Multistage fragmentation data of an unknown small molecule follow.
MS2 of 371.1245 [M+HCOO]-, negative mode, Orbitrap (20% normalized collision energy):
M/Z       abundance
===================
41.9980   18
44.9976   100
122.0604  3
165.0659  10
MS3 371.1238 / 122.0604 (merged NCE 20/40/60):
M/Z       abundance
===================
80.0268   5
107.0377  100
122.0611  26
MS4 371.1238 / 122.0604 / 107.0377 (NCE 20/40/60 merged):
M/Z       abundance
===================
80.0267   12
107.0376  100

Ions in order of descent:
C19H19N2O6-, minus C12H11NO5 gives C7H8NO-, minus CH3 gives C6H5NO-
- What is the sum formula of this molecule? C18H18N2O4
- Best-matching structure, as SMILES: COc1cccc(NC(=O)NCC(c2ccco2)c2ccco2)c1
